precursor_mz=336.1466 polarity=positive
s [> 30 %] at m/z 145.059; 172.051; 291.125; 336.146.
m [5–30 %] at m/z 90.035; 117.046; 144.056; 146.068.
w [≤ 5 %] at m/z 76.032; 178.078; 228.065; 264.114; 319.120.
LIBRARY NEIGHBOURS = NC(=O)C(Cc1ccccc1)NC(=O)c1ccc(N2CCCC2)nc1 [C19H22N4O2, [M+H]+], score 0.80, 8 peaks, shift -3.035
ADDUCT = [M+H]+
NEUTRAL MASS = 335.1382
FORMULA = C18H17N5O2
NEUTRAL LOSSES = CH3NO (formamide (or NH3 + CO)) to 291.125
SMILES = NC(=O)C(Cc1ccccc1)NC(=O)c1cccc(-n2cncn2)c1
INSTRUMENT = Bruker timsTOF Pro 2
COLLISION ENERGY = stepped 20/40/60 eV
CCS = 192.1
